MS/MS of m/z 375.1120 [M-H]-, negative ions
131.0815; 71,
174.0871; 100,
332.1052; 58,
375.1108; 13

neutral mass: 376.1205
formula: C17H20N4O4S
fragments: 332.1052 C16H18N3O3S-; 174.0871 C6H12N3O3-; 131.0815 C5H11N2O2-
smiles: NC(=O)NCCCC(NC(=O)Cc1csc(-c2ccccc2)n1)C(=O)O
instrument: Orbitrap ID-X
collision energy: 20% (normalized)
